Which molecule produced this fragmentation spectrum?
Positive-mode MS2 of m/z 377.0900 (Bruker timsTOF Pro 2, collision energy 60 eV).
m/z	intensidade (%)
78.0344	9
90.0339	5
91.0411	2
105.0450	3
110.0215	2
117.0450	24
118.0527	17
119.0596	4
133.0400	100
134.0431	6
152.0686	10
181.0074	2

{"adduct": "[M+H]+", "formula": "C14H15F3N4O3S", "smiles": "O=C1C(NS(=O)(=O)c2c[nH]c3ncccc23)CCCN1CC(F)(F)F"}
